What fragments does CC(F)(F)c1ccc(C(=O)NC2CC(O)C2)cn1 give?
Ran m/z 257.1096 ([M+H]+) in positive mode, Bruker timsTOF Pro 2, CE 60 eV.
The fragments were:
123.0483	100
122.0406	88
103.0421	60
104.0498	42
102.0346	41
95.0300	35
78.0347	31
96.0375	17
75.0238	15
77.0393	15
150.0351	13
147.0556	13
146.0609	12
158.0484	9
128.0493	8
118.0657	7
